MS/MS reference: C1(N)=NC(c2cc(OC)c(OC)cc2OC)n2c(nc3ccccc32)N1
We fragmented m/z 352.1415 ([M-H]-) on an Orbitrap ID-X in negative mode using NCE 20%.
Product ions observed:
+++ [> 30 %] | 44.9976 132.0555 157.0506
++ [5–30 %] | 320.1129 352.1389
+ [≤ 5 %] | 41.0139 184.0613 248.0812 278.0910
